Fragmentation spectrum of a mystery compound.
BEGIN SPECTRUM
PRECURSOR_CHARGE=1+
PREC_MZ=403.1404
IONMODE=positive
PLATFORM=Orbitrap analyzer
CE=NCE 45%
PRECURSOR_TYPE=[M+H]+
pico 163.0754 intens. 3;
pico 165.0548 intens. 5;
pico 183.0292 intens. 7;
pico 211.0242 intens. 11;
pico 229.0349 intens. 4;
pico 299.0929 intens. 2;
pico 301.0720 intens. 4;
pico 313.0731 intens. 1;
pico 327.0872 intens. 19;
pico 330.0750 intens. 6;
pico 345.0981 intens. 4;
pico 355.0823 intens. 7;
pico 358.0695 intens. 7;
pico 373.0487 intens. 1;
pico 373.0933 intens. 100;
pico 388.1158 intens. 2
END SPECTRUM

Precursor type [M+H]+; M(neutral) = 403.1404 - 1.0073 = 402.1331 Da.
84 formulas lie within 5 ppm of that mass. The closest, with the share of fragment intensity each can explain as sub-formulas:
C12H16F2N10O4 +1.8 ppm, 79%
C22H26O3S2 +2.0 ppm, 87%
C19H22ClF3N2O2 +2.3 ppm, 84%
C21H22O8 +4.1 ppm, 95%
Since C21H22O8 explains more fragment intensity than any rival, it was chosen (+4.1 ppm, RDBE 11).
Proposed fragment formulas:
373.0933 C19H17O8+, loss of C2H6
355.0823 C19H15O7+, loss of C2H8O
345.0981 C18H17O7+, loss of C3H6O
327.0872 C18H15O6+, loss of C3H8O2
Verdict: Nobiletin, formula C21H22O8, SMILES COc1ccc(-c2cc(=O)c3c(OC)c(OC)c(OC)c(OC)c3o2)cc1OC.
How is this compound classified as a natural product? Shikimates and Phenylpropanoids / Flavonoids
Most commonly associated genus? Citrus
